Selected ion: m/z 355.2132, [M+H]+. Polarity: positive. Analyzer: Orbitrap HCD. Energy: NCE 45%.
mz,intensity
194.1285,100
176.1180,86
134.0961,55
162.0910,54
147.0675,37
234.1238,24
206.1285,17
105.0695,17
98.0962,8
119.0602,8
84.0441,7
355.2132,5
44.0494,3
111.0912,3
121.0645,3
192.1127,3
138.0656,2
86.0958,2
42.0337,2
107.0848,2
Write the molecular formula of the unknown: C20H26N4O2
Q: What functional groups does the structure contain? amide; benzene ring; piperidine; pyrimidine
Please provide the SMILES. Cc1cccc(N(C)C(=O)Cn2c(N3CCCCC3)nc(C)cc2=O)c1
What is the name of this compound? N-METHYL-2-[4-METHYL-6-OXO-2-(PIPERIDIN-1-YL)-1,6-DIHYDROPYRIMIDIN-1-YL]-N-(3-METHYLPHENYL)ACETAMIDE
